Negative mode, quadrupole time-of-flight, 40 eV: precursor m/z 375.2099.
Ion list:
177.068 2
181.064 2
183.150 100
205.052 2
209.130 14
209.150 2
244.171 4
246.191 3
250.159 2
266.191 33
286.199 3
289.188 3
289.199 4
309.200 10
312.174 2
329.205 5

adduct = [M+HCOO]-
candidate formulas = C17H28F2N2O2 (-0.6 ppm), C18H32FO2P (-2.1 ppm), C10H25F3N8O (+4.1 ppm); 18 CHNOPSFCl formulas within 10 ppm
formula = C17H28F2N2O2
fragments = 266.191 C16H25FNO-, 209.130 C11H17N2O2-, 183.150 C10H19N2O-
smiles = NC(=O)CN(CCC1CCCCC1)C(=O)C1CCCC(F)(F)C1
